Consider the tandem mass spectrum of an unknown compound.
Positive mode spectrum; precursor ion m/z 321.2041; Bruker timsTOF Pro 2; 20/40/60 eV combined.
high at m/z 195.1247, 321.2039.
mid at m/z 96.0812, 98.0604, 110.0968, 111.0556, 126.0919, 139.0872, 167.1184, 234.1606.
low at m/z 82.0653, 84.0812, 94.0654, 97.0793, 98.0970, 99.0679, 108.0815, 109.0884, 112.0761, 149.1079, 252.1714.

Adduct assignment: [M+H]+
What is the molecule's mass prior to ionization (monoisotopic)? 320.1961
Precursor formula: C15H25N6O2+
Fragmentation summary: 234.1606 C13H20N3O+, 195.1247 C9H15N4O+, 167.1184 C9H15N2O+, 126.0919 C7H12NO+, 96.0812 C6H10N+
Fragment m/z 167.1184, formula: C9H15N2O+
Which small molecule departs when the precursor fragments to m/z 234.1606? C2H5N3O
Any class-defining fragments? 84.0812 = tetrahydropyridinium (piperidine type)
Based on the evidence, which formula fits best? C15H24N6O2
rdbe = 7
Substructures: amide; alcohol; tertiary amine; nitrile; piperidine
Candidate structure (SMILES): N#CCCN(C)C(=O)CCN1CCCC(O)(Cn2ccnn2)C1
